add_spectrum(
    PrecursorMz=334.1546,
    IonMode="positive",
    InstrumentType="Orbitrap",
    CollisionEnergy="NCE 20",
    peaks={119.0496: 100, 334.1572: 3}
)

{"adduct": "[M+H]+", "formula": "C20H19N3O2", "smiles": "c1cccc(Cc2nc(C3CC3)no2)c1NC(=O)c1ccccc1C"}
